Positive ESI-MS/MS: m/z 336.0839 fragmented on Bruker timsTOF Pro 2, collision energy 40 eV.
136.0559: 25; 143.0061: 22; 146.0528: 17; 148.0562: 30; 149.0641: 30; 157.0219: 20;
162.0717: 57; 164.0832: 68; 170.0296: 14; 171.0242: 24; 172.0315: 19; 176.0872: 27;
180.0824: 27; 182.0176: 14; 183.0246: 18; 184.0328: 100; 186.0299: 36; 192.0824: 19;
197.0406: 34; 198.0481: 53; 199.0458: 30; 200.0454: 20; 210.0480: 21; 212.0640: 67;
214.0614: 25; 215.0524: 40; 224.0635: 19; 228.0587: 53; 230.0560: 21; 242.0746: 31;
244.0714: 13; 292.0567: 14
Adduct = [M+H]+
Formula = C14H19ClFNO3S
Fragments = 242.0746 C12H14ClFNO+, 228.0587 C11H12ClFNO+, 212.0640 C11H12ClFN+, 198.0481 C10H10ClFN+, 184.0328 C9H8ClFN+, 162.0717 C10H9FN+, 149.0641 C6H13O2S+, 148.0562 C9H7FN+
Smiles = CCS(=O)(=O)CCN1CCOC(c2ccc(F)cc2Cl)C1
